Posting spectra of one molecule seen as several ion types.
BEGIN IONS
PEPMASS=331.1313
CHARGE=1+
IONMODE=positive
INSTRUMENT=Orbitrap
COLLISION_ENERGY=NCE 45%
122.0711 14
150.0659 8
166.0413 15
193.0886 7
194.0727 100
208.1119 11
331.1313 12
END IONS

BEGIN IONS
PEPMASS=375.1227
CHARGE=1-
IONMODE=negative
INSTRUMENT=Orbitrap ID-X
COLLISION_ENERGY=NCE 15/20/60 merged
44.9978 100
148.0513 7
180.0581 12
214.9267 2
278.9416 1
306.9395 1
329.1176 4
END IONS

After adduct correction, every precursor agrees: 330.1240 from 331.1313 as [M+H]+; 330.1245 from 375.1227 as [M+HCOO]-.
Formula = C17H19ClN4O
Fragments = from the [M+H]+ precursor, 208.1119 C15H14N+; 194.0727 C11H13ClN+; 166.0413 C9H9ClN+; 150.0659 C7H8N3O+; 122.0711 C6H8N3+
Smiles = CC1(C)CN(C(=O)C2CCc3nncn3C2)c2cccc(Cl)c21
